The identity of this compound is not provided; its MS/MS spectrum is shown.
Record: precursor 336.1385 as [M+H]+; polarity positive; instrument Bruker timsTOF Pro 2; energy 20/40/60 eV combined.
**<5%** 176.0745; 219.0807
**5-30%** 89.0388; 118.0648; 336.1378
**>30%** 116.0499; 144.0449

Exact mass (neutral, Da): 335.1304. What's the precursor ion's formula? C16H22N3O3S+. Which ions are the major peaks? 144.0449 C9H6NO+, 118.0648 C8H8N+, 116.0499 C8H6N+. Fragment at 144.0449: C9H6NO+. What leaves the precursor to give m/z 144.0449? C7H16N2O2S. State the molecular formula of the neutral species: C16H21N3O3S. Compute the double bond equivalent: 8. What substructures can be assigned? amide; sulfonamide; benzene ring; indole; piperidine. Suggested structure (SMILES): CS(=O)(=O)N1CCC(CNC(=O)c2cccc3cc[nH]c23)CC1. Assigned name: N-[(1-methanesulfonylpiperidin-4-yl)methyl]-1H-indole-7-carboxamide.
